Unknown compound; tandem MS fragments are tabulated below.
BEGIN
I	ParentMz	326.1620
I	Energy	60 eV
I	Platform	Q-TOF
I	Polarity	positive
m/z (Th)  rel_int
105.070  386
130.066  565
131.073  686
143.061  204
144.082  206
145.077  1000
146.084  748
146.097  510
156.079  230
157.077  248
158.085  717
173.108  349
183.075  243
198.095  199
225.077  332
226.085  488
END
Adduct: [M+H]+. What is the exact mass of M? 325.1539. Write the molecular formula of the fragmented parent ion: C17H20N5O2+. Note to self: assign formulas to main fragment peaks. 146.097 C10H12N+, 144.082 C10H10N+, 131.073 C9H9N+, 130.066 C9H8N+, 105.070 C8H9+. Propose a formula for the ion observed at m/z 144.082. C10H10N+. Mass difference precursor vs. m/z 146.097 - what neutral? C7H8N4O2. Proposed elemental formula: C17H19N5O2. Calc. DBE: 11. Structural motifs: aniline nitrogen, benzene ring, imidazole, pyrimidine. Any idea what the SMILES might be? Cc1ccc(N2CCn3c2nc2c3c(=O)n(C)c(=O)n2C)c(C)c1.
